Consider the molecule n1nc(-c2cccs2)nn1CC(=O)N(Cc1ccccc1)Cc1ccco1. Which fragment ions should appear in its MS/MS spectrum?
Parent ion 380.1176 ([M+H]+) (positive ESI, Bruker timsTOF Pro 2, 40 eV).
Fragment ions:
81.0338 ... 691
91.0546 ... 999
110.0063 ... 23
120.0813 ... 77
132.0817 ... 44
153.0237 ... 21
